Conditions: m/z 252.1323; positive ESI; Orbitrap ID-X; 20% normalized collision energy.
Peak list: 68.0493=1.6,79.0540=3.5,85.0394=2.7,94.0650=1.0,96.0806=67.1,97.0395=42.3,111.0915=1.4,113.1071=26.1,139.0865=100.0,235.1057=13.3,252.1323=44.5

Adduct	[M+H]+
Neutral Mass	251.1245
Precursor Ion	C10H17F3N3O+
Fragments	235.1057 C10H14F3N2O+, 139.0865 C7H11N2O+, 113.1071 C6H13N2+, 97.0395 C4H5N2O+, 96.0806 C6H10N+, 79.0540 C6H7+
Neutral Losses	H3N (ammonia) to 235.1057
Formula	C10H16F3N3O
Rdbe	3
Groups	primary amine; urea; pyrrolidine; trifluoromethyl
Smiles	NC12CCC1CN(C(=O)NCCC(F)(F)F)C2
